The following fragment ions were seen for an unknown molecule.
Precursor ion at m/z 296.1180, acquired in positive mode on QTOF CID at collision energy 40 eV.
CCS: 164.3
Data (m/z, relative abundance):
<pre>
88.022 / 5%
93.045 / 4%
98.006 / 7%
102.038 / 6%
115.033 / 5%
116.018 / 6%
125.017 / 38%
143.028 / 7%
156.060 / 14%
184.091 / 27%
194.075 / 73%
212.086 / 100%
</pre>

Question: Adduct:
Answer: [M+H]+
Question: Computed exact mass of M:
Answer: 295.1103
Question: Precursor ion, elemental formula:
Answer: C12H18N5O2S+
Question: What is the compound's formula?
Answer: C12H17N5O2S
Question: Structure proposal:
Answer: c1(C)noc(C2CC(O)CN2c2nc(C(C)C)ns2)n1
